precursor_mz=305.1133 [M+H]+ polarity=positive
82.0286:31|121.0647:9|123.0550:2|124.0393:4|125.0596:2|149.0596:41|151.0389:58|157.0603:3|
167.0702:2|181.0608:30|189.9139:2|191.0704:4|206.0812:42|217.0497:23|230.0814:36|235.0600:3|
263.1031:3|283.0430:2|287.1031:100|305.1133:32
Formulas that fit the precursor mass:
C15H16N2O5 (+0.3 ppm), C15H22ClFOS (-1.2 ppm), C8H22ClN4O4P (-2.3 ppm), C12H20ClF3O3 (+2.4 ppm), C9H22Cl2N4O3 (-2.9 ppm); 25 CHNOPSFCl formulas within 5 ppm
What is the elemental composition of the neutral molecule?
C15H16N2O5
Neutral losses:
H2O (water) to 287.1031
What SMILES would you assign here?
COc1ccc(C(C)=O)c(Oc2cc(=O)n(C)c(=O)n2C)c1
Instrument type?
Orbitrap ID-X
Which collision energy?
NCE 30
